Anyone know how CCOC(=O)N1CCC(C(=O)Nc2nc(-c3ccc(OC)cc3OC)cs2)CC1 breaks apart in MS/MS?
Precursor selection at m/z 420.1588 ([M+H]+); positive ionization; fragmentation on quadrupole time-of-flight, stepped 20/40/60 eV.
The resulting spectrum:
84.0811(201)
112.0761(139)
128.0711(147)
180.0246(111)
222.0464(234)
237.0700(764)
263.0490(372)
420.1599(1000)
CCS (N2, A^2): 196.7
